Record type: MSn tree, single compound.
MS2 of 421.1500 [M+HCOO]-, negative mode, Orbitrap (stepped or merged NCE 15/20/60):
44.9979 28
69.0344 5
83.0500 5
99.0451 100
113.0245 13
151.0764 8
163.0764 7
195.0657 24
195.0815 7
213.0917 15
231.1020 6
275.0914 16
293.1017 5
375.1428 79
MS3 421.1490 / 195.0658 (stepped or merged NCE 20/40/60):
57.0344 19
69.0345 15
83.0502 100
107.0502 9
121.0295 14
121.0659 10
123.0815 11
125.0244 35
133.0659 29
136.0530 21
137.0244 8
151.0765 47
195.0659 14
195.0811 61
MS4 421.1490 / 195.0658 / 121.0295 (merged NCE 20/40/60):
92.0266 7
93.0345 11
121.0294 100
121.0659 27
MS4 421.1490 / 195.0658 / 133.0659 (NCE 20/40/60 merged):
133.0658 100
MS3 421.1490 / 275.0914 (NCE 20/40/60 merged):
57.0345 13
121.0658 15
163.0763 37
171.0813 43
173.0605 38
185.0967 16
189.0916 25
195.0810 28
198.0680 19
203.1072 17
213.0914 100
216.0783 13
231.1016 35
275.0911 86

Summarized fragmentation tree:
C21H25O9-, minus C6H10O4 gives C15H15O5-
Q: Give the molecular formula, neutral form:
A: C20H24O7
Q: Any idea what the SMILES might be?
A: C=C1C(=O)CC2OC2(C)CC2OC(=O)C(=C)C2C(O)C1OC(=O)C(C)=CC
